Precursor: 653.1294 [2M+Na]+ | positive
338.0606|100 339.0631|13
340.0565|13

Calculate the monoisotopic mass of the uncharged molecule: 315.0696. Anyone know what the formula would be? C14H18ClNO3S. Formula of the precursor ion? C28H36Cl2N2NaO6S2+. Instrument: Bruker timsTOF Pro 2. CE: 20 eV. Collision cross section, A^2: 238.4.
